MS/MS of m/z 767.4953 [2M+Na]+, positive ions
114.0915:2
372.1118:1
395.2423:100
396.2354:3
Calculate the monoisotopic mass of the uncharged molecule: 372.2525. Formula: C21H32N4O2. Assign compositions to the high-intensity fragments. 395.2423 C21H32N4NaO2+. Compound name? (1S)-1-methyl-N-{1-[2-(morpholin-4-yl)ethyl]piperidin-3-yl}-2,3-dihydro-1H-isoindole-2-carboxamide. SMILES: CC1c2ccccc2CN1C(=O)NC1CCCN(CCN2CCOCC2)C1. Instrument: Bruker timsTOF Pro 2. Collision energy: 20/40/60 eV combined. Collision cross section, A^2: 274.9.
